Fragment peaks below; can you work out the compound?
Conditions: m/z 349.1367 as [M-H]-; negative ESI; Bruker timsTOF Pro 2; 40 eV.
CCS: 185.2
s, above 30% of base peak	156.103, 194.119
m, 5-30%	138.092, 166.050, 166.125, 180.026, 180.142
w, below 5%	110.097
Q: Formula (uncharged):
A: C15H21F3N2O4
Q: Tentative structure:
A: O=C(C1CC(=O)N(CC(F)(F)F)C1)N1CCCCC1CCC(=O)O
